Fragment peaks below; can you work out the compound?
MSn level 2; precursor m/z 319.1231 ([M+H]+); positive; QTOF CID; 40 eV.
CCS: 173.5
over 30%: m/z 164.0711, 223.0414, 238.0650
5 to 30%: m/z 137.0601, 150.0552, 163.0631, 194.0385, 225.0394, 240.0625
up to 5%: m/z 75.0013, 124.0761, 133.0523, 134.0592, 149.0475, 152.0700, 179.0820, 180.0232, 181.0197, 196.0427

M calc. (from [M+H]+): 319.1231 - 1.0073 = 318.1158 Da
Of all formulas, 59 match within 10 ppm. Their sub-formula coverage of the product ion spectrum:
C7H20ClFN8OS +1.5 ppm, 95%
C15H18N4O2S +2.4 ppm, 98%
C14H23ClN2O2S -3.3 ppm, 98%
C10H19ClN8S +5.1 ppm, 98%
C11H18N4O7 -5.4 ppm, 95%
The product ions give C15H18N4O2S and C10H19ClN8S the same support; formula: C15H18N4O2S (+2.4 ppm, RDBE 9).
Reading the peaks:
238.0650 C10H12N3O2S+, loss of C5H7N
223.0414 C9H9N3O2S+, loss of C6H10N
194.0385 C8H8N3OS+, loss of C7H11NO
137.0601 C8H9O2+, loss of C7H10N4S
Explained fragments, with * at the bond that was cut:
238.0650 *Sc1nnc(-c2ccc(OC)cc2OC)[nH]1
137.0601 *c1ccc(OC)cc1OC
With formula C15H18N4O2S, the structure that explains the spectrum is COc1ccc(-c2nnc(SC(C)CCC#N)[nH]2)c(OC)c1.
A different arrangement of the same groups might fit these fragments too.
